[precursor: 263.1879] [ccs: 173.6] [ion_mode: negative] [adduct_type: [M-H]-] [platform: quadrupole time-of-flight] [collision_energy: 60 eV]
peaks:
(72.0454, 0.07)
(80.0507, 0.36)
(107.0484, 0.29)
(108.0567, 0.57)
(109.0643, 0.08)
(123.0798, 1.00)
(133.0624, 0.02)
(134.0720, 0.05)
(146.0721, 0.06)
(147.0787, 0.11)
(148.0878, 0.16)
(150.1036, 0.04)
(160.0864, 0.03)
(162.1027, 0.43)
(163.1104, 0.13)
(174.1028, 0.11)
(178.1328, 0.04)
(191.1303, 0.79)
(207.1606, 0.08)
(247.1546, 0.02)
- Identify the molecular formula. C14H24N4O
- What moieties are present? amide; piperidine
- Structure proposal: CCC(=O)N1CCC(Cc2n[nH]c(C(C)C)n2)CC1
